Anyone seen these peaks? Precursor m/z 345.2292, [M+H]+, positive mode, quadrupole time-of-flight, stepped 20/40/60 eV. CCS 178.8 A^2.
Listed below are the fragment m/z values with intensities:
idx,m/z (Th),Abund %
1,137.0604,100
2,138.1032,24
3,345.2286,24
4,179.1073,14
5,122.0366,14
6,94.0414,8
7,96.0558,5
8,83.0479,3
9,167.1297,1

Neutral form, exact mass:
344.2212
Candidate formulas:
C19H28N4O2 (+2.0 ppm), C9H26F2N10O2 (+3.2 ppm), C17H27F3N4 (+9.1 ppm); 24 CHNOPSFCl formulas within 10 ppm
Elemental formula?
C19H28N4O2
State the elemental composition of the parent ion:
C19H29N4O2+
Annotate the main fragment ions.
179.1073 C11H15O2+, 138.1032 C7H12N3+, 137.0604 C8H9O2+, 96.0558 C4H6N3+, 94.0414 C4H4N3+
Any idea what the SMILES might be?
COc1cc(CNCc2nnc3n2CCCCC3)ccc1OC(C)C
